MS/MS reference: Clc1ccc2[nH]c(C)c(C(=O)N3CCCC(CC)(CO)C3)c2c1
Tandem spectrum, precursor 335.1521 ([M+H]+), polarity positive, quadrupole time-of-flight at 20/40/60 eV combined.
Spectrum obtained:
intense [above 30% of base peak]:
144.139 [C8H18NO+],192.022 [C10H7ClNO+]
moderate [5-30%]:
126.128 [C8H16N+],128.050 [C9H6N+],129.057 [C9H7N+],164.027 [C9H7ClN+],335.153 [C18H24ClN2O2+]
faint [below 5%]:
101.039,102.046,137.016
Collision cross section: 179.4
